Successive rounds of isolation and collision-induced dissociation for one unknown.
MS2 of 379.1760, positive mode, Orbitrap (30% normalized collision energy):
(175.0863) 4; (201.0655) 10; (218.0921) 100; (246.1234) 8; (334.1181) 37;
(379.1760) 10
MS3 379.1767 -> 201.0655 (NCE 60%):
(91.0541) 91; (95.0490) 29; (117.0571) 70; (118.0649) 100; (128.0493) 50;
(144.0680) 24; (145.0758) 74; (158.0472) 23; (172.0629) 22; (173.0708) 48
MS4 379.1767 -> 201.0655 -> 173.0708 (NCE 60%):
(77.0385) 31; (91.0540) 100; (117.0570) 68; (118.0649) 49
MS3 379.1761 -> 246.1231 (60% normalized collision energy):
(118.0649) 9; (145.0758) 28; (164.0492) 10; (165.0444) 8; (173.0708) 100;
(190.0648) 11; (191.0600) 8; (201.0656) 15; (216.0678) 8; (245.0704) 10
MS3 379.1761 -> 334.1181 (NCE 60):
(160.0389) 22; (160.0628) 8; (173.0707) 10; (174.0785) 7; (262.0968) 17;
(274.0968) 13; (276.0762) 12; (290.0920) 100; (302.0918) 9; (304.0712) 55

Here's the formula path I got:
C21H23N4O3+ -(C10H14N2O)-> C11H9N2O2+ -(CO)-> C10H9N2O+
C21H23N4O3+ -(C8H7NO)-> C13H16N3O2+
C21H23N4O3+ -(C2H7N)-> C19H16N3O3+
1. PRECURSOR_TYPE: [M+H]+
2. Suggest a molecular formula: C21H22N4O3
3. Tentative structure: CCOc1ncc(C)c2c1C(c1ccc(C#N)cc1OC)C(C(N)=O)=C(C)N2
4. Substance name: Finerenone
